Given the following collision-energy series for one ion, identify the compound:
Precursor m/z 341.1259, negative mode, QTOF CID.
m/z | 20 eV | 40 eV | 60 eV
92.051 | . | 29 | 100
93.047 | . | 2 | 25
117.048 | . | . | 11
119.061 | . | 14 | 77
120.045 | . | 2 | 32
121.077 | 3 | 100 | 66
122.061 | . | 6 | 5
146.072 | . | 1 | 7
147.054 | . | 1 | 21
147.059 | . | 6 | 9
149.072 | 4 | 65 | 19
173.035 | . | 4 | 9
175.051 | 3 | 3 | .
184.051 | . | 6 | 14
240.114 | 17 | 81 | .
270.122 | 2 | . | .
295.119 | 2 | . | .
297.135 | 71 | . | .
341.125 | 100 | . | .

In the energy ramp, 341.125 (C17H17N4O4-) starts as the base peak and 92.051 (C6H6N-) ends as it.
Ionized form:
[M-H]-
Fragment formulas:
297.135 C16H17N4O2-, 240.114 C14H14N3O-, 149.072 C8H9N2O-, 121.077 C7H9N2-, 117.048 C7H5N2-, 93.047 C5H5N2-, 92.051 C6H6N-
Which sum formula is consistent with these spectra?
C17H18N4O4
SMILES:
O=C(O)CNC(=O)c1ccc(NC(=O)c2cnn3c2CCCC3)cc1
Q: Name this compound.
2-[(4-{4H,5H,6H,7H-pyrazolo[1,5-a]pyridine-3-amido}phenyl)formamido]acetic acid
